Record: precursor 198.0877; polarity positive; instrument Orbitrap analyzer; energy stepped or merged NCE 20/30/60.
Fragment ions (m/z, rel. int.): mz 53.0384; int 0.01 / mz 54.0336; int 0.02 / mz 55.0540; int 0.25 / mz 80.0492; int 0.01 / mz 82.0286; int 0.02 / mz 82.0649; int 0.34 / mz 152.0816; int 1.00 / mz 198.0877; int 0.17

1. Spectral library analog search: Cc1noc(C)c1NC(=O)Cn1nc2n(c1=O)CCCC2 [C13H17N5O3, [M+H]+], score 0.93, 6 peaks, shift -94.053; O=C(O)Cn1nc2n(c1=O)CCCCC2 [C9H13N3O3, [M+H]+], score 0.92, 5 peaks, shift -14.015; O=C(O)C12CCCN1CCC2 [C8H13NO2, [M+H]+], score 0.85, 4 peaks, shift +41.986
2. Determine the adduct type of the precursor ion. [M+H]+
3. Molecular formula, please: C8H11N3O3
4. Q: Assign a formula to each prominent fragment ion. 152.0816 C7H10N3O+, 55.0540 C4H7+
5. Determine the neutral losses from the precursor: CH2O2 (formic acid (or H2O + CO)) to 152.0816
6. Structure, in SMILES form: C1CCc2nn(CC(=O)O)c(=O)n2C1
7. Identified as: 2-{3-oxo-2H,3H,5H,6H,7H,8H-[1,2,4]triazolo[4,3-a]pyridin-2-yl}acetic acid
